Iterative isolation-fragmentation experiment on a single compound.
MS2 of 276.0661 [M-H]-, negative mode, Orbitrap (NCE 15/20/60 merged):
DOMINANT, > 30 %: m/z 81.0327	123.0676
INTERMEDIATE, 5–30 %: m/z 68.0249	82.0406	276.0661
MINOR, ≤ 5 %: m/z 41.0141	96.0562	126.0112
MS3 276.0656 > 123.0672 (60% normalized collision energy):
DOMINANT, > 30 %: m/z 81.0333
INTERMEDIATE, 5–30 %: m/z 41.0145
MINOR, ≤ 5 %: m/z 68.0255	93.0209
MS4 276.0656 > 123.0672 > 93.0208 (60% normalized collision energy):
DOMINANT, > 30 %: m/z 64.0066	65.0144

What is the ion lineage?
C12H11ClN5O- -(C7H4ClNO)-> C5H7N4- -(C2H6)-> C3HN4-
{"formula": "C12H12ClN5O", "smiles": "O=C(Nc1ccccc1Cl)N1CCn2cnnc2C1"}
